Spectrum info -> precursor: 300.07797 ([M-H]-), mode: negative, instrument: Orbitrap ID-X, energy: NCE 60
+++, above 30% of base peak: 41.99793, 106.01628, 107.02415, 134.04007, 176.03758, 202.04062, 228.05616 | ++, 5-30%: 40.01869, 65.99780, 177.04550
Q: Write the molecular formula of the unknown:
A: C15H12FN3O3
Q: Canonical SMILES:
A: CCOC(=O)c1cn2cc(-c3ccc(F)cc3)[nH]c(=O)c2n1
